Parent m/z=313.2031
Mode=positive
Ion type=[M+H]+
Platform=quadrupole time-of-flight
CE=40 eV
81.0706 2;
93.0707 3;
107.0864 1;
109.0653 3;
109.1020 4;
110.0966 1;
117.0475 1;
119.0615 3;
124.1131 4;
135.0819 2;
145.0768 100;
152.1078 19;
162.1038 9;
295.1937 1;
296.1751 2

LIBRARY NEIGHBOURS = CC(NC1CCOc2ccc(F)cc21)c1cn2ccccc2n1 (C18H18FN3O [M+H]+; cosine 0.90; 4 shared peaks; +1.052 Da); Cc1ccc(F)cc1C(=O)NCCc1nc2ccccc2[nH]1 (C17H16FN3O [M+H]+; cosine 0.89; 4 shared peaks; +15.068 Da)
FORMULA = C18H24N4O
SMILES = Cc1cccc2nc(CNC(=O)CC3CC4CCC(C3)N4)cn12
NAME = 2-{8-azabicyclo[3.2.1]octan-3-yl}-N-({5-methylimidazo[1,2-a]pyridin-2-yl}methyl)acetamide
